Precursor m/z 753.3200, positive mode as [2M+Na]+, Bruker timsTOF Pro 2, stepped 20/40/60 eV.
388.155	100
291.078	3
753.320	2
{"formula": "C20H20FN5O", "precursor_ion": "C40H40F2N10NaO2+", "smiles": "Cc1cc(F)ccc1-n1cc(C(=O)N(c2ccccn2)C2CCCC2)nn1"}
